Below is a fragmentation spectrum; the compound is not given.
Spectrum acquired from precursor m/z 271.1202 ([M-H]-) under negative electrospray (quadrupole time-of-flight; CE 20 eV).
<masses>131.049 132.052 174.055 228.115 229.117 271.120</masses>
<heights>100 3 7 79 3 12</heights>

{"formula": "C14H16N4O2", "groups": "urea, benzene ring", "smiles": "CC(c1nc(-c2ccc(NC(N)=O)cc2)no1)C1CC1"}
